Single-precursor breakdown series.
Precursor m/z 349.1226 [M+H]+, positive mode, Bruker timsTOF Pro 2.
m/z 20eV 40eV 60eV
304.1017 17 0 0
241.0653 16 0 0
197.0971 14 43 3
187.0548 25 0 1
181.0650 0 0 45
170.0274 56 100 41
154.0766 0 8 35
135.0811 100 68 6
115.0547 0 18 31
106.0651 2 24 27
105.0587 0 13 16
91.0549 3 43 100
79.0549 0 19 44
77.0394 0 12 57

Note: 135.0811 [C9H11O+] is the top peak at low CE, replaced by 91.0549 [C7H7+] once the energy is high.
Major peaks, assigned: 304.1017 C16H18NO3S+, 241.0653 C10H13N2O3S+, 170.0274 C7H8NO2S+, 135.0811 C9H11O+, 115.0547 C9H7+, 106.0651 C7H8N+, 105.0587 C7H7N+, 91.0549 C7H7+
Top-ranked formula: C17H20N2O4S
Inferred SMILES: Cc1cccc(OC(C)C(=O)NCc2cccc(S(N)(=O)=O)c2)c1
What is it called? 2-(3-methylphenoxy)-N-[(3-sulfamoylphenyl)methyl]propanamide
